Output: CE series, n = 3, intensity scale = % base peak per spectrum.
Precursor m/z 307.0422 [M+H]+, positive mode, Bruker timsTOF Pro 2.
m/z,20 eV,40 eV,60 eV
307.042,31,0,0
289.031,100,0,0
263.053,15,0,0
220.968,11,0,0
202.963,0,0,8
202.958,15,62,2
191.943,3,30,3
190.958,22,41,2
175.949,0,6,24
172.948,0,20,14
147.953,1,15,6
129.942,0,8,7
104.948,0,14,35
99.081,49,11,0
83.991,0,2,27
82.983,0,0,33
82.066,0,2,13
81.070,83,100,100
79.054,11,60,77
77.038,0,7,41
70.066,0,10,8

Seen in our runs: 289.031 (C10H13N2O4S2+) tops the low-energy scan, 81.070 (C6H9+) tops the high-energy scan.
1. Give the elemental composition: C10H14N2O5S2
2. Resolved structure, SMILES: O=C(O)c1nscc1S(=O)(=O)NCC1CCCOC1
